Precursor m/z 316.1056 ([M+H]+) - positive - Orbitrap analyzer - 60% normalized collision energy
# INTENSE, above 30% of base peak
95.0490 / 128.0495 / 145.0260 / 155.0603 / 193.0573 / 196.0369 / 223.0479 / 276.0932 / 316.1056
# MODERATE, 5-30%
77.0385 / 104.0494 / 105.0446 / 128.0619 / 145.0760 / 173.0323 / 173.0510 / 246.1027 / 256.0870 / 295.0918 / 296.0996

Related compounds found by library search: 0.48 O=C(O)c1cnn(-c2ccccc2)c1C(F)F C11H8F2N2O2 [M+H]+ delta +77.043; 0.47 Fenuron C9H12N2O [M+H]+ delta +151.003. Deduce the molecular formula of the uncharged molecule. C17H12F3N3. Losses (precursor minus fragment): FH (hydrogen fluoride) to 296.0996. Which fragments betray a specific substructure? 77.0385 = phenyl. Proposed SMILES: c1(-c2ccc(Nc3cccc(C(F)(F)F)c3)nn2)ccccc1.
